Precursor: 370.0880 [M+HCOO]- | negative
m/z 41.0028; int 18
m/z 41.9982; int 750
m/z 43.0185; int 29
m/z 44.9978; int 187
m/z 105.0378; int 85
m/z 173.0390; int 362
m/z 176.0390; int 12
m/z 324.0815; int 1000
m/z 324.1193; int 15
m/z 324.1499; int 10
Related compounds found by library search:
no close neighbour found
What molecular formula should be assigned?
C14H16FN3O3S
Annotate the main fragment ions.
324.0815 C14H15FN3O3S-, 173.0390 C6H9N2O2S-, 105.0378 C4H9OS-, 41.9982 CNO-
Diagnostic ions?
41.9982 = cyanate
Total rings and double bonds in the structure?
8
Structure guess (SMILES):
CCOCCSc1nnc(CNC(=O)c2ccc(F)cc2)o1
Which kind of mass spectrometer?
Orbitrap ID-X
Collision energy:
NCE 15/20/60 merged
